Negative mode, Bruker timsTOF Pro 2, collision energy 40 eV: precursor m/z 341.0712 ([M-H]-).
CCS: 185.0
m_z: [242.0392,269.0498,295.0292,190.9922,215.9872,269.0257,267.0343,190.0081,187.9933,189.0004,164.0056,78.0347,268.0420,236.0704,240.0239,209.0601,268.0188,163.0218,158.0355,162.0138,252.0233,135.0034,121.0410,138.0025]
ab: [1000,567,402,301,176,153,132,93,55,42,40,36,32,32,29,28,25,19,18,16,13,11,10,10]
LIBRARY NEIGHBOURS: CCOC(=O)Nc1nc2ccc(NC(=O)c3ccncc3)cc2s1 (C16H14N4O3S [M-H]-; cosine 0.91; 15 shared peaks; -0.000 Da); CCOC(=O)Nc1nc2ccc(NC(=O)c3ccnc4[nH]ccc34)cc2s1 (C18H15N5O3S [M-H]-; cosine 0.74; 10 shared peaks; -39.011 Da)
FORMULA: C16H14N4O3S
FRAGMENTS: 295.0292 C14H7N4O2S-, 269.0498 C13H9N4OS-, 267.0343 C13H7N4OS-, 215.9872 C9H2N3O2S-, 190.9922 C8H3N2O2S-
RDBE: 12
GROUPS: amide; carbamate; benzene ring; pyridine; thiazole
SMILES: c12cc(NC(=O)c3cccnc3)ccc1nc(NC(=O)OCC)s2
